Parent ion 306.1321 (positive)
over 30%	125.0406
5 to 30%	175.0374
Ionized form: [M+H]+
Possible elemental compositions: C10H20N5O4P (-1.5 ppm), C14H18F3NO3 (+3.1 ppm), C11H23Cl2F2N3 (+3.7 ppm); 33 CHNOPSFCl formulas within 10 ppm
Give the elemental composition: C14H18F3NO3
Annotate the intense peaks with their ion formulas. 175.0374 C8H6F3O+
Which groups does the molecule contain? alcohol, secondary amine, benzene ring, aryl fluoride
Predicted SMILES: OCC1CCC(CNCc2ccc(OC(F)F)c(F)c2)O1
Instrument: Bruker timsTOF Pro 2
Which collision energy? 40 eV
